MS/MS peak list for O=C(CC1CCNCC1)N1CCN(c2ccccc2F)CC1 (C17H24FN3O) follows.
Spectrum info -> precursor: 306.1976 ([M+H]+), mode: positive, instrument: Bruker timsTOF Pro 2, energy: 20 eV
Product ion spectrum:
82.0658 3 C5H8N+
126.0920 78 C7H12NO+
181.1145 51 C10H14FN2+
289.1715 3 C17H22FN2O+
306.1978 100 C17H25FN3O+
Ion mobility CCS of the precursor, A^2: 178.9
